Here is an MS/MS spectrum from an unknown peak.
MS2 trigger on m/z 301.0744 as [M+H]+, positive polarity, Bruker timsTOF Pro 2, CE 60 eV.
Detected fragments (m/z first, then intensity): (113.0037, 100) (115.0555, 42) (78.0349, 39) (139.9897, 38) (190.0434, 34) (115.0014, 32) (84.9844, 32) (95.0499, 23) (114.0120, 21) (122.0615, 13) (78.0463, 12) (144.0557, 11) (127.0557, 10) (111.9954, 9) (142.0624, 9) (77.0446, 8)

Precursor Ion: C16H14ClN2O2+
Formula: C16H13ClN2O2
Rdbe: 11
Groups: amide; benzene ring; pyridine; aryl chloride; alkyne
Name: 3-chloro-N-{[3-(prop-2-yn-1-yloxy)phenyl]methyl}pyridine-4-carboxamide
Smiles: c1ccc(CNC(=O)c2ccncc2Cl)cc1OCC#C
